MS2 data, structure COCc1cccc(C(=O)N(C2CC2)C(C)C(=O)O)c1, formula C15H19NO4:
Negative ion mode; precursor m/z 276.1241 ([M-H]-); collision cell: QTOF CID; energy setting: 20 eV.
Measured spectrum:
(82.067,3.6) C5H8N-; (110.062,3.5) C6H8NO-; (121.066,18.3) C8H9O-; (163.076,62.3); (171.069,45.1) C11H9NO-
(172.111,2.4) C12H14N-; (177.092,4.2) C11H13O2-; (185.084,12.9); (191.108,26.0); (192.102,2.3) C11H14NO2-
(198.093,2.5) C13H12NO-; (200.108,70.3) C13H14NO-; (204.103,28.3) C12H14NO2-; (230.118,15.3) C14H16NO2-; (232.135,40.1) C14H18NO2-
(276.125,100.0) C15H18NO4-
